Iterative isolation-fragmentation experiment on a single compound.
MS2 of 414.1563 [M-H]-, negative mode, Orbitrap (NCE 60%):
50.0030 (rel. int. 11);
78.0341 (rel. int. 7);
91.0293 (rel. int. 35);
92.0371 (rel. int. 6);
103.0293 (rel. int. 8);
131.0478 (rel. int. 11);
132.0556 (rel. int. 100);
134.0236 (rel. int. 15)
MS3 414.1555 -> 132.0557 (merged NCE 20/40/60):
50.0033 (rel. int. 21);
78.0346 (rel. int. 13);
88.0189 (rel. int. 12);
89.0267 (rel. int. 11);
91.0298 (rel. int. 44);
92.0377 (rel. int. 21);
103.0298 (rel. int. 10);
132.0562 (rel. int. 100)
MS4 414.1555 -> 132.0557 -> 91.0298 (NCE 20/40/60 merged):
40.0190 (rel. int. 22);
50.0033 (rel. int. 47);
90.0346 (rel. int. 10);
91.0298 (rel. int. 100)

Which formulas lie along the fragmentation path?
C23H20N5O3- -(C16H14N2O3)-> C7H6N3- -(C2H3N)-> C5H3N2-
1. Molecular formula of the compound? C23H21N5O3
2. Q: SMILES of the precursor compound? CCOc1ccc(NC(=O)Cc2nnc3ccc(C(=O)Nc4ccccc4)cn23)cc1
3. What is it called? 3-{[(4-ETHOXYPHENYL)CARBAMOYL]METHYL}-N-PHENYL-[1,2,4]TRIAZOLO[4,3-A]PYRIDINE-6-CARBOXAMIDE
